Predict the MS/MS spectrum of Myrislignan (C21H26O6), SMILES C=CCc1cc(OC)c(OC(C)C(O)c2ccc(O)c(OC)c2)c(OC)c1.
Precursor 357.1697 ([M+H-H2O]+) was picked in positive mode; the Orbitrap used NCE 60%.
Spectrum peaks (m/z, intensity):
mz,intensity,formula
79.0540,38,C6H7+
91.0541,26,C7H7+
103.0540,62,C8H7+
105.0697,58,C8H9+
107.0490,20,C7H7O+
109.0282,12,C6H5O2+
118.0412,100,C8H6O+
119.0491,14,C8H7O+
120.0570,14,C8H8O+
121.0647,21,C8H9O+
122.0726,14,C8H10O+
124.0518,26,C7H8O2+
133.0648,73,C9H9O+
134.0727,14,C9H10O+
135.0441,18,C8H7O2+
150.0676,35,C9H10O2+
